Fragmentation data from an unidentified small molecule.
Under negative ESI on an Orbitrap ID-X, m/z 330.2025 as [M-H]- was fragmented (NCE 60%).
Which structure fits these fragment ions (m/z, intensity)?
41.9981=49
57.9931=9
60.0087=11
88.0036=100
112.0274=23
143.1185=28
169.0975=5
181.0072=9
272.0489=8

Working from [M-H]-: M = 330.2025 + 1.0073 = 331.2098 Da.
Tolerance 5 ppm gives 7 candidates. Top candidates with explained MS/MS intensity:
C16H30FN3OS +1.3 ppm, 32%
C15H29N3O5 -2.9 ppm, 93%
C11H25F4N7 -3.0 ppm, 0%
C21H27F2N -4.2 ppm, 0%
C13H28F3N3O3 +4.5 ppm, 16%
Anyone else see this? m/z 88.0036 fits C2H2NO3- from C15H29N3O5 but nothing from C16H30FN3OS.
C15H29N3O5 is favoured by the fragmentation data (-2.9 ppm; RDBE 3).
Fragment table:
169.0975 C8H13N2O2-, loss of C7H15NO3
143.1185 C7H15N2O-, loss of C8H13NO4
112.0274 C4H4N2O2-, loss of C11H24NO3
88.0036 C2H2NO3-, loss of C13H26N2O2
60.0087 CH2NO2-, loss of C14H26N2O3
57.9931 CNO2-, loss of C14H28N2O3
41.9981 CNO-, loss of C14H28N2O4; cyanate
Interpreted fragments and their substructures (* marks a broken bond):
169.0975 *C(=O)NC(C(=O)NC)C(C)(C)C
143.1185 *NC(C(=O)NC)C(C)(C)C
112.0274 *C(=O)NC(*)C(=O)NC
88.0036 *C(O)C(=O)NO
Classification: Alcohols and polyols
This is Marimastat (C15H29N3O5): CNC(=O)C(NC(=O)C(CC(C)C)C(O)C(=O)NO)C(C)(C)C
